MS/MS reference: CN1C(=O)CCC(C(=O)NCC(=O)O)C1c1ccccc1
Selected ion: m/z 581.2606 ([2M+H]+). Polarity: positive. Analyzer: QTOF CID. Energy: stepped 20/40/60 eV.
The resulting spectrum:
120.081 3 C8H10N+
143.049 8 C10H7O+
157.066 4 C11H9O+
164.071 2
185.060 34 C12H9O2+
190.124 11 C12H16NO+
214.086 4 C13H12NO2+
216.102 21 C13H14NO2+
242.081 2 C14H12NO3+
260.090 2 C14H14NO4+
291.135 100 C15H19N2O4+
